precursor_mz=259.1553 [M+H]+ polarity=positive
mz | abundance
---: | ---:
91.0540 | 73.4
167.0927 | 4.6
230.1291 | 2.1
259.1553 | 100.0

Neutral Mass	258.1481
Candidate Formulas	C14H18N4O (-0.1 ppm), C6H20ClFN8 (-1.3 ppm), C14H26S2 (+1.7 ppm), C11H19FN4O2 (-4.6 ppm), C9H18F4N4 (+4.9 ppm)
Formula	C14H18N4O
Fragments	167.0927 C7H11N4O+; 91.0540 C7H7+
Neutral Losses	C7H8 (toluene) to 167.0927
Diagnostic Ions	91.0540 = benzyl/tropylium
Smiles	O=c1[nH]nc(C2CCCN(Cc3ccccc3)C2)[nH]1
Instrument	Orbitrap ID-X
Collision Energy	NCE 20%
